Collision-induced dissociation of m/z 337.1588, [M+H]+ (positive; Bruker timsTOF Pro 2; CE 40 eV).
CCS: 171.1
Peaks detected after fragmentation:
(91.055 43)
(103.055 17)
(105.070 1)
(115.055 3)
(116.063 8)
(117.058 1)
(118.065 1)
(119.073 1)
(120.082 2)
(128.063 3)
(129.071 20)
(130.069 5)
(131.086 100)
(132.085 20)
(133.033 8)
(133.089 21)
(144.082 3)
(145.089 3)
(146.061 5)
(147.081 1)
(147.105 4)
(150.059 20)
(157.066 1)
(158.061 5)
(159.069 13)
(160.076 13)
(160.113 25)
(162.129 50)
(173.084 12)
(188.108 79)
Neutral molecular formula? C17H24N2O3S. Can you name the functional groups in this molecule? urea, benzene ring. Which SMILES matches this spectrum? c1(C2(CN(C)C(=O)NCC3CCCS3(=O)=O)CC2)ccccc1.
